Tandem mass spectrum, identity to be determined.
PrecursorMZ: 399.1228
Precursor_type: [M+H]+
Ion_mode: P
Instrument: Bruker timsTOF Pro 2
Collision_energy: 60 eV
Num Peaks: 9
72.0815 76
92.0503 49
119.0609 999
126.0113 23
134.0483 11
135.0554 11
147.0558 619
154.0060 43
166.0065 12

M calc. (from [M+H]+): 399.1228 - 1.0073 = 398.1155 Da
Of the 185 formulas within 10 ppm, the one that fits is C20H19ClN4O3 (+2.4 ppm, RDBE 13).
What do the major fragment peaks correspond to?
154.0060 C7H5ClNO+, loss of C13H15N3O2
147.0558 C8H7N2O+, loss of C12H13ClN2O2
119.0609 C7H7N2+, loss of C13H13ClN2O3
92.0503 C6H6N+, loss of C14H14ClN3O3
72.0815 C4H10N+, loss of C16H10ClN3O3
Formula C20H19ClN4O3 - structure O=C(Cn1c(=O)[nH]c2ccccc21)Nc1ccc(Cl)cc1C(=O)N1CCCC1.
